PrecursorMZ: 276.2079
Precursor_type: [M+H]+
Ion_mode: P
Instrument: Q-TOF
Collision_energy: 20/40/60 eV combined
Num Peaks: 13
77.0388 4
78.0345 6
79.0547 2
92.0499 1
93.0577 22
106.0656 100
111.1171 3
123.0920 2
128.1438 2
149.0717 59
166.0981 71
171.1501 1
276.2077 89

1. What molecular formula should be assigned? C16H25N3O
2. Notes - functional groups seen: urea, pyridine, long alkyl chain
3. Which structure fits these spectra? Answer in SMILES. O=C(NCCc1cccnc1)NC1CCCCCCC1
